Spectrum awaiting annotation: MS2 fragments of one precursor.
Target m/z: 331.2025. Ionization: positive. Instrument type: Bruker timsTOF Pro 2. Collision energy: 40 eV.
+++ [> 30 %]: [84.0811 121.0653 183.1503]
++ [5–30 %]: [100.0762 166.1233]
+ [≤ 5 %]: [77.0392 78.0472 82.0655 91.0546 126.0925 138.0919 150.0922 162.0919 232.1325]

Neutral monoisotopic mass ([M+H]+): 331.2025 - 1.0073 = 330.1952 Da
We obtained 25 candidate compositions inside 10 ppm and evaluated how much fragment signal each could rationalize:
C12H26N8OS +0.6 ppm, 98%
C19H26N2O3 +2.7 ppm, 98%
C13H27N6O2P +5.8 ppm, 99%
C12H23FN8O2 +7.3 ppm, 99%
Parsimony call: C19H26N2O3 (+2.7 ppm, RDBE 8) beats C13H27N6O2P, which covers the fragments equally but needs more heteroatom kinds.
Breaking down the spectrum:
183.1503 C10H19N2O+, loss of C9H8O2
166.1233 C10H16NO+, loss of C9H11NO2
138.0919 C8H12NO+, loss of C11H15NO2
121.0653 C8H9O+, loss of C11H18N2O2; methoxybenzyl
100.0762 C5H10NO+, loss of C14H17NO2
84.0811 C5H10N+, loss of C14H17NO3; tetrahydropyridinium (piperidine type)
Compound: COc1ccc(CC(=O)N2CCC(N3CCCCC3=O)CC2)cc1; Formula: C19H26N2O3
